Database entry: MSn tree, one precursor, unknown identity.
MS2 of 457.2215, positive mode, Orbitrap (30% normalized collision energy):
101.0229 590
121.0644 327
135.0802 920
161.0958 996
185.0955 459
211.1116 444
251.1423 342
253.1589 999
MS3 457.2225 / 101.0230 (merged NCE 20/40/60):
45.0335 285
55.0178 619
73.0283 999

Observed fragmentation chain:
C26H33O7+, minus C22H28O4 gives C4H5O3+
Adduct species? [M+H-H2O]+
Which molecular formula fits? C26H34O8
Which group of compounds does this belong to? Lipids and lipid-like molecules > Steroids and steroid derivatives > Pregnane steroids
Proper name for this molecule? Methylprednisolone hemisuccinate
Please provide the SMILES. CC1CC2C(C(O)CC3(C)C2CCC3(O)C(=O)COC(=O)CCC(=O)O)C2(C)C=CC(=O)C=C12
